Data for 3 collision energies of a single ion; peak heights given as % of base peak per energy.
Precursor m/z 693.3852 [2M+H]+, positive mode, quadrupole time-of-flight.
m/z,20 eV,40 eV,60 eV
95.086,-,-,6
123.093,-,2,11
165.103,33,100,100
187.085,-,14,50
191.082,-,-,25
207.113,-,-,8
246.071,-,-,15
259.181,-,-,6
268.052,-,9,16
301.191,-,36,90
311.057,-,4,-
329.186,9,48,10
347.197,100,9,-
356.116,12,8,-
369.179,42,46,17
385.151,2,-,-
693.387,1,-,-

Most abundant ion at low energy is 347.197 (C19H27N2O4+); at high energy it is 165.103 (C9H13N2O+).
Formula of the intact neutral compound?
C19H26N2O4
Suggested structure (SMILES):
CC(=O)Nc1cc(NC(=O)CC2(C(=O)O)CCCCCC2)ccc1C
